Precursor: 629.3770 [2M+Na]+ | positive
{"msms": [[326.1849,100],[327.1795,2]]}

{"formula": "C17H25N3O2", "fragments": "326.1849 C17H25N3NaO2+", "instrument": "Bruker timsTOF Pro 2", "collision_energy": "20/40/60 eV combined", "ccs": "240.6"}
